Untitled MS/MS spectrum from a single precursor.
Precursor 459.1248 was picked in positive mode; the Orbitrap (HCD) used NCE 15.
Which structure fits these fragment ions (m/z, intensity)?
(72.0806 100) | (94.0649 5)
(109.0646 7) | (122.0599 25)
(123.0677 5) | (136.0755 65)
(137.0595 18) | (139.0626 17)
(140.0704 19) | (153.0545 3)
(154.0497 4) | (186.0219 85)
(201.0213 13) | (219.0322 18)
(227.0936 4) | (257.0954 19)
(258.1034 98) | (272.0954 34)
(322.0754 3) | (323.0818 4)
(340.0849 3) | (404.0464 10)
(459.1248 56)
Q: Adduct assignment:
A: [M+H]+
Q: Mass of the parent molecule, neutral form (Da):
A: 458.1181
Q: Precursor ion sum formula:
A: C19H27N2O7S2+
Q: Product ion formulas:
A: 258.1034 C11H18N2O3S+, 257.0954 C11H17N2O3S+, 186.0219 C7H8NO3S+, 122.0599 C7H8NO+, 72.0806 C4H10N+
Q: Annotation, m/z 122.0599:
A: C7H8NO+
Q: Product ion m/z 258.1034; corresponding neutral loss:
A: C8H9O4S
Q: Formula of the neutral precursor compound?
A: C19H26N2O7S2
Q: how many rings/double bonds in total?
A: 8
Q: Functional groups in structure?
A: methoxy; aniline nitrogen; sulfonamide; benzene ring
Q: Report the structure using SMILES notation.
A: S(=O)(=O)(Nc1cc(S(=O)(=O)N(CC)CC)ccc1OC)c1cc(OC)ccc1OC
